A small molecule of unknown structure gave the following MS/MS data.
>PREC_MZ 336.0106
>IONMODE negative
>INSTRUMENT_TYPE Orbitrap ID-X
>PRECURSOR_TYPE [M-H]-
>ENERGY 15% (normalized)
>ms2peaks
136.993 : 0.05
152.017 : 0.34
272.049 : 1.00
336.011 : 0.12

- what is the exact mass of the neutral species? 337.0191
- formula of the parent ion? C13H10N3O4S2-
- Assign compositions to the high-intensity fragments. 272.049 C13H10N3O2S-, 152.017 C7H6NOS-, 136.993 C6H3NOS-
- Formula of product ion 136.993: C6H3NOS-
- Characteristic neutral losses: O2S (sulfur dioxide) to 272.049
- Candidate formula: C13H11N3O4S2
- Unsaturation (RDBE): 10
- Any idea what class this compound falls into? Amino acids, peptides, and analogues
- Structural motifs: amide, sulfonamide, pyridine, thiophene
- Name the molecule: tenoxicam
- Best-matching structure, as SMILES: CN1C(C(=O)Nc2ccccn2)=C(O)c2sccc2S1(=O)=O
